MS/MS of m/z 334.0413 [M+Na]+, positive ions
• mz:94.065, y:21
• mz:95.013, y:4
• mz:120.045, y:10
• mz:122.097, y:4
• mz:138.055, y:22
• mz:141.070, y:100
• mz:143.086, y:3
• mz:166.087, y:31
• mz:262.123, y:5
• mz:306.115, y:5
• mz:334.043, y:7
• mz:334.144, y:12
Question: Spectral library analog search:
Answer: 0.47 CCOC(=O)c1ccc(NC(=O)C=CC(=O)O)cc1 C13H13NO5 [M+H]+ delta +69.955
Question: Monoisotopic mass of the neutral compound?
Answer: 311.0518
Question: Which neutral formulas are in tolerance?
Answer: C9H14ClN3O7 (+0.2 ppm), C13H8F3N3O3 (+1.0 ppm), C8H12ClF2N7S (-3.4 ppm); 35 CHNOPSFCl formulas within 5 ppm
Question: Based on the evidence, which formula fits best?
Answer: C13H8F3N3O3
Question: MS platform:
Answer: Orbitrap ID-X
Question: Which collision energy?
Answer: 30% (normalized)
